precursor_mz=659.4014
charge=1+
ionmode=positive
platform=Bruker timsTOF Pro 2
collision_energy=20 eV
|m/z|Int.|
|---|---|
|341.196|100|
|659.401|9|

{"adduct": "[2M+Na]+", "neutral_mass": "318.2056", "formula": "C17H26N4O2", "precursor_ion": "C34H52N8NaO4+", "fragments": "341.196 C17H26N4NaO2+"}
